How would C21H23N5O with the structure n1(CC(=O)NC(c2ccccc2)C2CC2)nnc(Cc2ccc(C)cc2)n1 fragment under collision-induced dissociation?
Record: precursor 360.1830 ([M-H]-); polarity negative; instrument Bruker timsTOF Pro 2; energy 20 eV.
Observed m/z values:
peak 172.076 0.086 <C11H10NO->
peak 173.083 0.103 <C9H9N4->
peak 187.099 0.292 <C10H11N4->
peak 201.103 0.659
peak 317.165 0.154
peak 317.174 0.025
peak 360.183 1.000 <C21H22N5O->
